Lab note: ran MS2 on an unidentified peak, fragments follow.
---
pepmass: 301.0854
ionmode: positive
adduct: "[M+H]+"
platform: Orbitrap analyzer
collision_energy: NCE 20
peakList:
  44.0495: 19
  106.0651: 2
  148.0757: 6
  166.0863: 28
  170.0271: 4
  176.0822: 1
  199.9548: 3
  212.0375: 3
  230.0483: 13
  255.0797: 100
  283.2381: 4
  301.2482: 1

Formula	C12H16N2O5S
Groups	carboxylic acid; amide; sulfonamide; benzene ring
Smiles	CC(=O)Nc1ccc(C)c(S(=O)(=O)N(C)CC(=O)O)c1
